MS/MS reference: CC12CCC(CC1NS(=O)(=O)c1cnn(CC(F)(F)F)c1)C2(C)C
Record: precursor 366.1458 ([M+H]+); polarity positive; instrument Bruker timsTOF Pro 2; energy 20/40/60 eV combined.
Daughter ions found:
w [≤ 5 %]: 212.9949 [C5H4F3N2O2S+], 185.9838, 110.0220, 81.0706 [C6H9+], 81.0456, 79.9807 [H2NO2S+]. m [5–30 %]: 210.0151, 160.0182, 151.0486 [C5H6F3N2+], 131.0425. s [> 30 %]: 366.1467 [C15H23F3N3O2S+], 230.0214.
Collision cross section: 186.9
